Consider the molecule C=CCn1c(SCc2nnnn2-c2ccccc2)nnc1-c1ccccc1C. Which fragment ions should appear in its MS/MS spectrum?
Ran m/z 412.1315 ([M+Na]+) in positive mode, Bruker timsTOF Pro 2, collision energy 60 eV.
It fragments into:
         mz INTENSITY %  Annotation
-----------------------------------
     77.039         100       C6H5+
     84.080           8
    104.050           9
    105.053           5
    116.049           3
    131.061          99
    144.058           5
    293.124           4
CCS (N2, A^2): 201.4
